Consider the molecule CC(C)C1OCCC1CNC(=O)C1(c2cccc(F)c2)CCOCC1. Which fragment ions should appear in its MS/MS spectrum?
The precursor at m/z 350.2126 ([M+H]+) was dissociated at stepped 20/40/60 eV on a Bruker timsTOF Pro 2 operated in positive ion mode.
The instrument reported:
350.2131 100
179.0875 83
109.0456 70
149.0770 56
161.0768 31
135.0613 26
123.0614 20
146.0533 17
109.1019 10
121.0456 10
134.0534 6
224.1082 6
127.1123 6
103.0549 6
129.0704 5
Ion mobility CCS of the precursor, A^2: 175.4
